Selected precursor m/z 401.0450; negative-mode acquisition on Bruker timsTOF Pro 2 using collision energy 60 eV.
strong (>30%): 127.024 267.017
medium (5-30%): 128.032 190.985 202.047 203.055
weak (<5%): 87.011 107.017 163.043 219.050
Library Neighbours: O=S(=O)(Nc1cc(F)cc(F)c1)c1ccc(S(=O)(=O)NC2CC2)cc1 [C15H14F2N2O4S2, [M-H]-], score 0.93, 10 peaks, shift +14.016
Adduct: [M-H]-
Neutral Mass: 402.0520
Formula: C16H16F2N2O4S2
Precursor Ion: C16H15F2N2O4S2-
Fragments: 128.032 C6H4F2N-
Smiles: O=S(=O)(Nc1cc(F)cc(F)c1)c1ccc(S(=O)(=O)N2CCCC2)cc1
